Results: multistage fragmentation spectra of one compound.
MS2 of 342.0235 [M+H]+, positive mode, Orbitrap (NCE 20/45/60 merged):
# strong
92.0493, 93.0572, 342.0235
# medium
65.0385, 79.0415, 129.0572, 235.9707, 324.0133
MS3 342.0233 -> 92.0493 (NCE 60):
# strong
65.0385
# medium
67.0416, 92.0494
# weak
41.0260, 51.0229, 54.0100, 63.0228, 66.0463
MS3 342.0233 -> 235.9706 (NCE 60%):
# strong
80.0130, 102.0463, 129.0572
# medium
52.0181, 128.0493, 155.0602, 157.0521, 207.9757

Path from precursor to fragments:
C16H13BrN3O+ -(C10H7BrN2O)-> C6H6N+
1. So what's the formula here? C16H12BrN3O
2. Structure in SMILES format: c1ncccc1Cn1nc(-c2cccc(Br)c2)ccc1=O
